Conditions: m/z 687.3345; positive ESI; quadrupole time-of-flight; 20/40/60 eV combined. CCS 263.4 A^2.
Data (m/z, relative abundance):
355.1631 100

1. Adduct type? [2M+Na]+
2. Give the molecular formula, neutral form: C18H24N2O4
3. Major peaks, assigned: 355.1631 C18H24N2NaO4+
